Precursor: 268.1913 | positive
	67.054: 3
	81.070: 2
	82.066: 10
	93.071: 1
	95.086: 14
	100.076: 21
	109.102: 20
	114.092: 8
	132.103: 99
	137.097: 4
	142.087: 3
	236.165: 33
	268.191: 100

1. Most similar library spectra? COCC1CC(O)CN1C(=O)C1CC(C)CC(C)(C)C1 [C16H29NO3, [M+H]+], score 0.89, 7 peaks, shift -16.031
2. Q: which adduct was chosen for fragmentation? [M+H]+
3. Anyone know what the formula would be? C15H25NO3
4. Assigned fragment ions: 236.165 C14H22NO2+, 132.103 C6H14NO2+, 109.102 C8H13+, 100.076 C5H10NO+, 95.086 C7H11+
5. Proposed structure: COCC1CC(O)CN1C(=O)CC1CC2CCC1C2
6. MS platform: Bruker timsTOF Pro 2
7. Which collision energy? 20/40/60 eV combined
8. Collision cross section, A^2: 163.9
